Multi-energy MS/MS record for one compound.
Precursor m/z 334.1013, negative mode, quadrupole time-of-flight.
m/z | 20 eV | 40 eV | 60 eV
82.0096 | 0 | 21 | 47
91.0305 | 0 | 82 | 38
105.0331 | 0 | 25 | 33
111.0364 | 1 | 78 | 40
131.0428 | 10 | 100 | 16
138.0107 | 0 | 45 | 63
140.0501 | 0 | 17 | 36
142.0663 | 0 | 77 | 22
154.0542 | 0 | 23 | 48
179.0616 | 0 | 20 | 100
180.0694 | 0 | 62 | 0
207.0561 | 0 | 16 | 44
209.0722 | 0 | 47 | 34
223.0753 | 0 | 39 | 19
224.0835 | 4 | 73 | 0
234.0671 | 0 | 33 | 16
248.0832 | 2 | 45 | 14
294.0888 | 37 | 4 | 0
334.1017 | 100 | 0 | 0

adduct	[M-H]-
formula	C16H15F2N3O3
smiles	Cn1ncc(C(=O)Nc2ccc(C3CC3C(=O)O)cc2)c1C(F)F
name	rac-(1R,2R)-2-{4-[5-(difluoromethyl)-1-methyl-1H-pyrazole-4-amido]phenyl}cyclopropane-1-carboxylic acid
